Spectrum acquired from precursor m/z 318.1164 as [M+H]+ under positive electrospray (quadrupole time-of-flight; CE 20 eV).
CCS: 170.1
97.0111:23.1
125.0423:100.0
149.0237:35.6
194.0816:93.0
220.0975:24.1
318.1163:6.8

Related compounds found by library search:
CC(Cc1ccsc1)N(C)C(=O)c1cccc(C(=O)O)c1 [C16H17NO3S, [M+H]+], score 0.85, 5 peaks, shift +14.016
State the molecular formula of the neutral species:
C17H19NO3S
The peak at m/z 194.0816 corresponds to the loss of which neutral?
C7H8S
Deduced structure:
CCN(C(=O)c1cccc(C(=O)O)c1)C(C)Cc1ccsc1
